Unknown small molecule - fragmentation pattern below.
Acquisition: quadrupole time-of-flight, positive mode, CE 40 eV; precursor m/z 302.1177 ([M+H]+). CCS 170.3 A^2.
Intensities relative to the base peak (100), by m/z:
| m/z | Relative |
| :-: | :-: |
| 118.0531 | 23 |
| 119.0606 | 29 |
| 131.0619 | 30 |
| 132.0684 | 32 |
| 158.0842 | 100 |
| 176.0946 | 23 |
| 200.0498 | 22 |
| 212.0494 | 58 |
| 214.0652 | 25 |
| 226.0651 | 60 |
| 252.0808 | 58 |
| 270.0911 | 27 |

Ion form [M+H]+; neutral M computed as 302.1177 - 1.0073 = 301.1104.
How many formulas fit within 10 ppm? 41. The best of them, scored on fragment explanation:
C11H17FN5O2P +0.1 ppm, 53%
C10H13F2N7O2 +1.8 ppm, 88%
C12H19N3O4S +2.6 ppm, 94%
C13H12FN7O +5.6 ppm, 88%
C7H17F2N7O2S -9.4 ppm, 55%
Top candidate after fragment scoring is C12H19N3O4S at +2.6 ppm with RDBE 5.
Interpreting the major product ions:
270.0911 C11H16N3O3S+, loss of methanol (CH4O)
252.0808 C11H14N3O2S+, loss of CH6O2
226.0651 C9H12N3O2S+, loss of C3H8O2
214.0652 C8H12N3O2S+, loss of C4H8O2
212.0494 C8H10N3O2S+, loss of C4H10O2
158.0842 C10H10N2+, loss of C2H10NO4S
132.0684 C8H8N2+, loss of C4H12NO4S
131.0619 C8H7N2+, loss of C4H13NO4S
119.0606 C7H7N2+, loss of C5H13NO4S
Substructures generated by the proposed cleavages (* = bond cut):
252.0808 *CC1CC(*)CN1c1ccc(S(=O)(=O)NC)cn1
The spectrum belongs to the C12H19N3O4S compound n1cc(S(=O)(=O)NC)ccc1N1CC(OC)CC1CO.
